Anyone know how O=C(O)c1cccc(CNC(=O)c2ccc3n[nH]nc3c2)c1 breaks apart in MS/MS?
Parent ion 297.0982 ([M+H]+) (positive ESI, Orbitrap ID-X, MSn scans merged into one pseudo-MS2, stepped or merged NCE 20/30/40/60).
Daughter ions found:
# m/z,norm. int.
51.0229,12
63.0229,15
65.0385,11
77.0385,23
79.0541,22
89.0385,9
90.0337,11
95.0490,25
107.0490,13
118.0285,32
134.0600,13
135.0440,95
139.0542,13
146.0348,14
150.0464,9
152.0620,18
180.0808,17
222.0550,20
297.0983,100
